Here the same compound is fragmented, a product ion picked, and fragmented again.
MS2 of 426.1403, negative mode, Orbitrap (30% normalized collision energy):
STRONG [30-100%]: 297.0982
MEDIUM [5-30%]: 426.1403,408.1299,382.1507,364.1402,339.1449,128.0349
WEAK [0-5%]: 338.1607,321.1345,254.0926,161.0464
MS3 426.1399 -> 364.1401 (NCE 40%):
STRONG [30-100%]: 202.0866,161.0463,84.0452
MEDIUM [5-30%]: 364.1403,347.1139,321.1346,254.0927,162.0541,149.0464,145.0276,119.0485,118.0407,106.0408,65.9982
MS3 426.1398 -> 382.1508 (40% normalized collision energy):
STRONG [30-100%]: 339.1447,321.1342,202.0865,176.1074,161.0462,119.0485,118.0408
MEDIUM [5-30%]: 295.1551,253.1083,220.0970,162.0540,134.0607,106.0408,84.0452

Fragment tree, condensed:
C20H20N5O6- -(CH2O3)-> C19H18N5O3-
C20H20N5O6- -(CO2)-> C19H20N5O4-
Fragmented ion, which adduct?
[M-H]-
Neutral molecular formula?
C20H21N5O6
Deduced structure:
C(Cc1ccc(C(=O)NC(CCC(=O)O)C(=O)O)cc1)c1c[nH]c2[nH]c(N)nc(=O)c12
